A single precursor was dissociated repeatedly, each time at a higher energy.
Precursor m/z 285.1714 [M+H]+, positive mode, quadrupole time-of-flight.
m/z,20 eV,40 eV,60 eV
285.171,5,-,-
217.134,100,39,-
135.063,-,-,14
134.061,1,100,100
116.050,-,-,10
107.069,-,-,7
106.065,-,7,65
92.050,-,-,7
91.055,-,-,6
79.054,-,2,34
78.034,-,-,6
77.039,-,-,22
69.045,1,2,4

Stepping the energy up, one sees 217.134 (C13H17N2O+) lose its lead to 134.061 (C8H8NO+).
FORMULA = C16H20N4O
SMILES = NC(=O)c1cccc(CN2CCCCC2c2ncc[nH]2)c1
